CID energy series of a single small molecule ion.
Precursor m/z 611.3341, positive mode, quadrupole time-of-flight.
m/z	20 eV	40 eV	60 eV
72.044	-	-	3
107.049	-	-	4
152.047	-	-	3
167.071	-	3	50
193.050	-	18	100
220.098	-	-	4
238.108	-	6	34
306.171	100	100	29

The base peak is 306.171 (C17H24NO4+) when the collision energy is low and 193.050 (C10H9O4+) when it is high.
Adduct: [2M+H]+
Formula: C17H23NO4
Smiles: O=C(c1cc(OC)c2c(c1)OCCO2)N(CC)C1CCCC1
